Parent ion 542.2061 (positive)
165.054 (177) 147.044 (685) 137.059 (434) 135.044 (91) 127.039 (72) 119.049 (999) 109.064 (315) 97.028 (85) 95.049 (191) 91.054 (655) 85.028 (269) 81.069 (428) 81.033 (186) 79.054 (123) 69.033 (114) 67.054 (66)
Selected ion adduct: [M+NH4]+. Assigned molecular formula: C21H32O15. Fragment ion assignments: 147.044 C9H7O2+, 137.059 C8H9O2+, 119.049 C8H7O+, 109.064 C7H9O+, 95.049 C6H7O+, 91.054 C7H7+, 85.028 C4H5O2+, 81.069 C6H9+. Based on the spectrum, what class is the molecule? Organic oxygen compounds > Organooxygen compounds. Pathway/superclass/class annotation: Terpenoids; Monoterpenoids; Iridoids monoterpenoids. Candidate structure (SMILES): C1(O)C(O)C(COC2OC(CO)C(O)C(O)C2O)OC(OC2OC=CC3C(O)C4OC4(CO)C23)C1O. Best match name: Rehmannioside A. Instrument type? Orbitrap ID-X. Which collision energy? NCE 60.
